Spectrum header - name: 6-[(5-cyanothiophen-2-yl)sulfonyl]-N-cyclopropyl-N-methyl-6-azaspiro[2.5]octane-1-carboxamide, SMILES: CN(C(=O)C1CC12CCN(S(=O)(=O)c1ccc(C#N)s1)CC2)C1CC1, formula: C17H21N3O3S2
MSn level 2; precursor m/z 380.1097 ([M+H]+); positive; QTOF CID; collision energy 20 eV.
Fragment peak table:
dominant, above 30% of base peak: m/z 72.081 [C4H10N+]; 281.042 [C12H13N2O2S2+]; 309.036 [C13H13N2O3S2+]
intermediate, 5-30%: m/z 81.071 [C6H9+]; 93.071 [C7H9+]; 109.065 [C7H9O+]; 109.089 [C7H11N+]; 380.110 [C17H22N3O3S2+]
Ion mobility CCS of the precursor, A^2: 186.8
